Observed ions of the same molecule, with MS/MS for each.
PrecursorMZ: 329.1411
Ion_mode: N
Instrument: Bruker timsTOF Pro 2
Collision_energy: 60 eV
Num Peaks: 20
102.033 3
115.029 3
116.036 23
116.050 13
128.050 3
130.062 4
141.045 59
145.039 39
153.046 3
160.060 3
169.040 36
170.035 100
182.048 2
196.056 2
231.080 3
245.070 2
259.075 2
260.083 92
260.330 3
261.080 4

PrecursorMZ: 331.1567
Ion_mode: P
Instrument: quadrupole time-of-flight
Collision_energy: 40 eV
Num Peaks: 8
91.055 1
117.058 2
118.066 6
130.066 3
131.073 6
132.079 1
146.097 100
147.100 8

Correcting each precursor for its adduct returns 330.1484 from 329.1411 as [M-H]-; 330.1494 from 331.1567 as [M+H]+.
Formula: C20H18N4O
Fragments: from the [M+H]+ precursor, 146.097 C10H12N+, 131.073 C9H9N+, 118.066 C8H8N+
Smiles: N#CCn1c(CN2CCCc3ccccc32)nc2ccccc2c1=O
